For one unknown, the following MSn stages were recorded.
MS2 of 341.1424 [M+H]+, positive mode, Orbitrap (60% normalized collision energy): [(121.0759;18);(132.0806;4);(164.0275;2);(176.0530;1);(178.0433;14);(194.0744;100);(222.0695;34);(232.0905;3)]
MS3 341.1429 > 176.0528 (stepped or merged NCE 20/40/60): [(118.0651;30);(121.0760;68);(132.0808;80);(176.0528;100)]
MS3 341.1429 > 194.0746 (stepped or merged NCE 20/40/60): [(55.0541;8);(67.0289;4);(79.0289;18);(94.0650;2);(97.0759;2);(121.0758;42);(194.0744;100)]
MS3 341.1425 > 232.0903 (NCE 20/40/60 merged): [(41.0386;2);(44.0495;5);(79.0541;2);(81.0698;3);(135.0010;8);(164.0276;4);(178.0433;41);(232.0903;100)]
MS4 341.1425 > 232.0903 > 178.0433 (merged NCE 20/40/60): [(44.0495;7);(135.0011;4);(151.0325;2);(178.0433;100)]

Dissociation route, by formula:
C18H21N4OS+ -(C8H11N3O)-> C10H10NS+
C18H21N4OS+ -(C9H9NO)-> C9H12N3S+
{"formula": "C18H20N4OS", "smiles": "O=C(CSc1cc(N2CCCC2)ncn1)N1CCc2ccccc21"}
